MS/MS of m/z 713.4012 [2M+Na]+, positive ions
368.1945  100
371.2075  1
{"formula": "C19H27N3O3", "precursor_ion": "C38H54N6NaO6+", "instrument": "Bruker timsTOF Pro 2", "collision_energy": "20 eV", "ccs": "278.2"}
